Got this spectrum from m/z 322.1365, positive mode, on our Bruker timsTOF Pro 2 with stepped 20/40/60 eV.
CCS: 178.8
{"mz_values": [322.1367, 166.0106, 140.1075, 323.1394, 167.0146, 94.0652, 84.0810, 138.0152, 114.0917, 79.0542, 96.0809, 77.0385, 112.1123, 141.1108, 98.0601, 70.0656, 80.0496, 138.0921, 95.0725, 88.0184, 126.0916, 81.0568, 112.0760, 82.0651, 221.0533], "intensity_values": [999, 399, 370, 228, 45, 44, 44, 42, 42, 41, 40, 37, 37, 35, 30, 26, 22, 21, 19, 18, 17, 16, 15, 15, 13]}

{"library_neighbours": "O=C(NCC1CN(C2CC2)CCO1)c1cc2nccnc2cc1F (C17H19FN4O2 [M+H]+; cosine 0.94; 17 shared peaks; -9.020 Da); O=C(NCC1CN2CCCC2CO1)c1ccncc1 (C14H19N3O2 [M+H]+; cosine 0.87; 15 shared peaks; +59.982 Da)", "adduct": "[M+H]+", "neutral_mass": "321.1289", "candidate_formulas": "C16H17F2N3O2 (+1.1 ppm), C19H19N3S (-2.3 ppm), C12H24N3O3PS (+5.1 ppm), C12H13F2N9 (+9.4 ppm); 42 CHNOPSFCl formulas within 10 ppm", "formula": "C16H17F2N3O2", "precursor_ion": "C16H18F2N3O2+", "fragments": "166.0106 C8H2F2NO+; 140.1075 C8H14NO+; 138.0152 C7H2F2N+; 94.0652 C6H8N+; 84.0810 C5H10N+", "diagnostic_ions": "77.0385 = phenyl", "smiles": "C1CC1N1CCOC(CNC(=O)c2c(F)cc(C#N)cc2F)C1"}
